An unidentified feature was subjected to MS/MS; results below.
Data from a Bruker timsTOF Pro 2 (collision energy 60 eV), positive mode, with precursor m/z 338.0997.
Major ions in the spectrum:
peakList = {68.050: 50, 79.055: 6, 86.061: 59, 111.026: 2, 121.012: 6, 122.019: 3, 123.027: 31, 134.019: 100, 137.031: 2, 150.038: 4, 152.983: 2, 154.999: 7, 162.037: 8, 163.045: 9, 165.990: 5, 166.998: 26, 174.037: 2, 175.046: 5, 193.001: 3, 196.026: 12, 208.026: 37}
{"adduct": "[M+H]+", "neutral_mass": "337.0919", "precursor_ion": "C15H20N3O2S2+", "formula": "C15H19N3O2S2", "groups": "amide; alcohol; secondary amine; pyrrolidine; thiophene; thiazole", "smiles": "Cc1nc(-c2ccc(CCNC(=O)C3CC(O)CN3)s2)cs1"}
